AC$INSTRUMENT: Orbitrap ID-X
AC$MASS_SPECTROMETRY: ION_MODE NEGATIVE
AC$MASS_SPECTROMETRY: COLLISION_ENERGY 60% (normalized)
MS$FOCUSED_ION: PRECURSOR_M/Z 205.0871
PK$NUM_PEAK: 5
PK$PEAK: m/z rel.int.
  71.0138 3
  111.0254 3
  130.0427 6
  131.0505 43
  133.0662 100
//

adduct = [M-H]-
formula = C12H14O3
name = 2-(2,3-dihydro-1H-inden-5-yloxy)propanoic acid
smiles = C1CCc2cc(OC(C)C(=O)O)ccc21
